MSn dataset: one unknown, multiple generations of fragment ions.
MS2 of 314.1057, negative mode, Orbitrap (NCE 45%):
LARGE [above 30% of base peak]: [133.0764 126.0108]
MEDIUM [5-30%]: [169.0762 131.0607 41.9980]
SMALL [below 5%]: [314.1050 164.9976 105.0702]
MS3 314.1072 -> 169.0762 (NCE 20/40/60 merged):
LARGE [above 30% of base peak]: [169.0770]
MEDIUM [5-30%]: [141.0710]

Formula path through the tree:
C17H17ClN3O- -(C6H8ClNO)-> C11H9N2-
ADDUCT	[M-H]-
FORMULA	C17H18ClN3O
SMILES	CC(=NNC(=O)C(C)Nc1cccc(Cl)c1)c1ccccc1
